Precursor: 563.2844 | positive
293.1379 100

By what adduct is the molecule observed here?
[2M+Na]+
Anyone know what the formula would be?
C15H18N4O
Identify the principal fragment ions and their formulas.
293.1379 C15H18N4NaO+
Instrument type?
Bruker timsTOF Pro 2
Which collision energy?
40 eV
CCS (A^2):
245.6
